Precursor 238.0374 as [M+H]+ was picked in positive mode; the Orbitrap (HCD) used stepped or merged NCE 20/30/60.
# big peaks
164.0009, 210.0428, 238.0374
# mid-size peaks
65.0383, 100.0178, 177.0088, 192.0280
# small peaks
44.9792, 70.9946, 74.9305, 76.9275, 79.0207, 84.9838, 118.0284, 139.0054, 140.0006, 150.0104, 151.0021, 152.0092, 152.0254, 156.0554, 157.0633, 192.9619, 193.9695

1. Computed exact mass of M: 237.0305
2. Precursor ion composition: C10H9ClN3O2+
3. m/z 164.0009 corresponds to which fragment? C7H3ClN3+
4. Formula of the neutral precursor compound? C10H8ClN3O2
5. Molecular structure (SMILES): O=C(O)c1cc(C2CC2)nc2c(Cl)cnn12
